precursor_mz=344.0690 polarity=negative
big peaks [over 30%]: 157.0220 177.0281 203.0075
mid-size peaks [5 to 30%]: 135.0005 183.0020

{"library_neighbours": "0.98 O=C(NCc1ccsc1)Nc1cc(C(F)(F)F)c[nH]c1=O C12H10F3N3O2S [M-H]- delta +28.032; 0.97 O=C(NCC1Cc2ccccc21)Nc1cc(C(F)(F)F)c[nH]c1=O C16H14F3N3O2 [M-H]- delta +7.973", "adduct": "[M-H]-", "formula": "C14H14F3N3O2S", "fragments": "203.0075 C7H2F3N2O2-, 177.0281 C6H4F3N2O-, 157.0220 C6H3F2N2O-", "rdbe": "8", "smiles": "c1cc(CC(C)NC(=O)Nc2cc(C(F)(F)F)c[nH]c2=O)cs1", "instrument": "Bruker timsTOF Pro 2", "collision_energy": "40 eV", "ccs": "173.8"}
